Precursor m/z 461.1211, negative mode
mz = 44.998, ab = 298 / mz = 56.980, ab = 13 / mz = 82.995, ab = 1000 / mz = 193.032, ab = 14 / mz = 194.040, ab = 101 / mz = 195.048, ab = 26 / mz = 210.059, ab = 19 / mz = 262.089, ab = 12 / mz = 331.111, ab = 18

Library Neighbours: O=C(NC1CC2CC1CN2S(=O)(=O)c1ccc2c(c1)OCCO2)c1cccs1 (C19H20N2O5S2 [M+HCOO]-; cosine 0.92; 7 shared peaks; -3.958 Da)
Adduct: [M+HCOO]-
Candidate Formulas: C21H24N2O3S2 (+0.2 ppm), C13H26ClN4O7P (+0.3 ppm), C19H24ClF2N2O2P (-0.7 ppm); 110 CHNOPSFCl formulas within 5 ppm
Formula: C21H24N2O3S2
Fragments: 194.040 C10H10O2S-, 82.995 C4H3S-
Rdbe: 11
Groups: amide; sulfonamide; benzene ring; piperidine; pyrrolidine; thiophene
Smiles: O=C(NC1CC2CC1CN2S(=O)(=O)c1ccc2c(c1)CCCC2)c1cccs1
Instrument: Orbitrap ID-X
Collision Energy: NCE 60
